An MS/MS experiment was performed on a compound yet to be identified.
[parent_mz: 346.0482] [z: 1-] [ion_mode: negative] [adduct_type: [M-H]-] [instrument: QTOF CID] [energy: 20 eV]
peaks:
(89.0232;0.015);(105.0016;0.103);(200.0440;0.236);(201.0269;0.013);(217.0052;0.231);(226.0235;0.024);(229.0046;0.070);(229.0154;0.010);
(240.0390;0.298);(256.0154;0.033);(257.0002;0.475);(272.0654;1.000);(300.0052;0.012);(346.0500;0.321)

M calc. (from [M-H]-): 346.0482 + 1.0073 = 347.0555 Da
Mass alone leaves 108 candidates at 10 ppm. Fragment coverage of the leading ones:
C9H18ClN3O7S +0.2 ppm, 100%
C13H12F3N3O3S +0.9 ppm, 100%
C11H9N9O3S +1.6 ppm, 100%
Fragment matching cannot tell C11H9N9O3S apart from C13H12F3N3O3S; the correct formula is C13H12F3N3O3S (+0.9 ppm, RDBE 8).
Product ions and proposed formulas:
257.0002 C10H4F3N2OS-, loss of C3H7NO2
256.0154 C10H5F3N3S-, loss of C3H6O3
229.0046 C9H4F3N2S-, loss of C4H7NO3
217.0052 C8H4F3N2S-, loss of C5H7NO3
Substructure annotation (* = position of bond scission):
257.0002 *C(=O)CSc1nc(C)cc(C(F)(F)F)c1C#N
229.0046 *CSc1nc(C)cc(C(F)(F)F)c1C#N
217.0052 *Sc1nc(C)cc(C(F)(F)F)c1C#N
The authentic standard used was ethyl N-(2-{[3-cyano-6-methyl-4-(trifluoromethyl)pyridin-2-yl]sulfanyl}acetyl)carbamate, C13H12F3N3O3S, SMILES CCOC(=O)NC(=O)CSc1nc(C)cc(C(F)(F)F)c1C#N.
